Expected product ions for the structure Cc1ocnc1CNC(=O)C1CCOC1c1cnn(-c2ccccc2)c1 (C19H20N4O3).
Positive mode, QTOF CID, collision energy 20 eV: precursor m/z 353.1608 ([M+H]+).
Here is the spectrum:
96.045/45  97.029/37  113.071/10  114.055/35  139.051/21  145.076/4  166.087/8  181.098/2  191.081/5  197.108/3  209.093/100  215.118/84  241.097/45  267.123/4  335.152/3  353.161/18
CCS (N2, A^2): 175.4
